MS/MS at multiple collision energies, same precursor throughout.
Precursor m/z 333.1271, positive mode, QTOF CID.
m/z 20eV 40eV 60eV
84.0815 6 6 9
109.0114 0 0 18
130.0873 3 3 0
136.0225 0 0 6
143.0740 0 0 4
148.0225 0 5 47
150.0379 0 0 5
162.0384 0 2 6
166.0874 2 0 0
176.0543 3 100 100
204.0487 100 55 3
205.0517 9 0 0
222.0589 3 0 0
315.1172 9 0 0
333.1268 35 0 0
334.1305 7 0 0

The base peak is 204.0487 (C11H10NOS+) when the collision energy is low and 176.0543 (C10H10NS+) when it is high.
Q: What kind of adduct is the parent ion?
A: [M+H]+
Q: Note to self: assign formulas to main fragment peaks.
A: 204.0487 C11H10NOS+; 176.0543 C10H10NS+; 148.0225 C8H6NS+
Q: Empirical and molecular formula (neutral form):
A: C17H20N2O3S
Q: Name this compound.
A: (2R)-1-[4-(1,3-benzothiazol-2-yl)butanoyl]piperidine-2-carboxylic acid
Q: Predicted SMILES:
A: O=C(O)C1CCCCN1C(=O)CCCc1nc2ccccc2s1
